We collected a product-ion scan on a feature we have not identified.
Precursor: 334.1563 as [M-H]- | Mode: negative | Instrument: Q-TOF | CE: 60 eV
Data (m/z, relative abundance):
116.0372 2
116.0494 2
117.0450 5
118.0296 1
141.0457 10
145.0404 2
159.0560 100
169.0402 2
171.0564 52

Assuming [M-H]-, what neutral mass results? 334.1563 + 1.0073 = 335.1636 Da.
Elemental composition C20H21N3O2 (+0.6 ppm, RDBE 12), picked from 37 formulas within 10 ppm.
Product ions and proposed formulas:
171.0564 C10H7N2O-, loss of C10H13NO
159.0560 C9H7N2O-, loss of C11H13NO
141.0457 C9H5N2-, loss of C11H15NO2
117.0450 C7H5N2-, loss of C13H15NO2
Candidate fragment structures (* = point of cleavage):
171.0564 *CCc1nc2ccccc2c(=O)[nH]1
159.0560 *Cc1nc2ccccc2c(=O)[nH]1
This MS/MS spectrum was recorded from Cc1ccccc1CNC(=O)CCCc1nc2ccccc2c(=O)[nH]1, which has the formula C20H21N3O2.
